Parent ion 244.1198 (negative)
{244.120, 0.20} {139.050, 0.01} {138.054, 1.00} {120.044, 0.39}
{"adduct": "[M-H]-", "neutral_mass": "245.1277", "formula": "C12H15N5O", "fragments": "138.054 C5H6N4O-", "smiles": "Cc1ccc(CNc2[nH]nc(C)c2C(N)=O)nc1", "instrument": "Bruker timsTOF Pro 2", "collision_energy": "stepped 20/40/60 eV", "ccs": "161.3"}
